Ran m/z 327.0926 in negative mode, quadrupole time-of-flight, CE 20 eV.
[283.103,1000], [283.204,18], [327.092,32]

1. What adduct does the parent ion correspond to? [M-H]-
2. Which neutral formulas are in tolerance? C12H19ClF2N2O4 (-0.8 ppm), C16H16N4O2S (+1.5 ppm), C10H22Cl2N6S (-1.5 ppm), C15H21ClN2O2S (-4.1 ppm), C10H18ClF5N2O2 (+6.6 ppm); 72 CHNOPSFCl formulas within 10 ppm
3. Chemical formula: C16H16N4O2S
4. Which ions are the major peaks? 283.103 C15H15N4S-
5. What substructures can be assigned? carboxylic acid; pyridine; pyrazole; thiazole
6. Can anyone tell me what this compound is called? 1-(butan-2-yl)-6-[2-(1,3-thiazol-2-yl)ethenyl]-1H-pyrazolo[3,4-b]pyridine-4-carboxylic acid
7. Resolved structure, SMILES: CCC(C)n1ncc2c(C(=O)O)cc(C=Cc3nccs3)nc21
